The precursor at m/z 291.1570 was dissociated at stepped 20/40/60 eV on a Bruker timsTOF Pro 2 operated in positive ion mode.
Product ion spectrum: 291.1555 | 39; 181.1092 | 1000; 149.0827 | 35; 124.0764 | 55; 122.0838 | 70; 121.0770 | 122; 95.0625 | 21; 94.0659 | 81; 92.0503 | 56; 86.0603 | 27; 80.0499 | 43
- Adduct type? [M+H]+
- Neutral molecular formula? C13H18N6O2
- What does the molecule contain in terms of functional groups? methoxy, tertiary amine, pyrrolidine
- Identity: 3-cyclopropyl-5-{[(3S,4S)-3-methoxy-4-(1H-1,2,3-triazol-4-yl)pyrrolidin-1-yl]methyl}-1,2,4-oxadiazole
- Structure, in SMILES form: COC1CN(Cc2nc(C3CC3)no2)CC1c1c[nH]nn1
